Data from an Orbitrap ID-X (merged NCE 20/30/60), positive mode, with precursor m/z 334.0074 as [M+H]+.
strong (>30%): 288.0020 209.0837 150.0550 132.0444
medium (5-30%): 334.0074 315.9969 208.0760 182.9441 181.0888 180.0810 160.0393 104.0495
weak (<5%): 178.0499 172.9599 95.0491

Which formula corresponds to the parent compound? C15H12BrNO3. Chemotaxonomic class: Benzene and substituted derivatives / Benzophenones. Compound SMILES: Nc1c(CC(=O)O)cccc1C(=O)c1ccc(Br)cc1. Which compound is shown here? Bromfenac.
